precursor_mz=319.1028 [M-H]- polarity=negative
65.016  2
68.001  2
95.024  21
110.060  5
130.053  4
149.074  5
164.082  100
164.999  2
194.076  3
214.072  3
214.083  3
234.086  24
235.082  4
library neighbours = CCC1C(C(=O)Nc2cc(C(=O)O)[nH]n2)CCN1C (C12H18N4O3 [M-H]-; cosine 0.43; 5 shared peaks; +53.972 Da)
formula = C12H15F3N4O3
smiles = O=C(O)c1cc(NC(=O)C2CCCN(CC(F)(F)F)C2)n[nH]1
name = 3-[1-(2,2,2-trifluoroethyl)piperidine-3-amido]-1H-pyrazole-5-carboxylic acid
instrument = Bruker timsTOF Pro 2
collision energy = 60 eV
ccs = 188.9
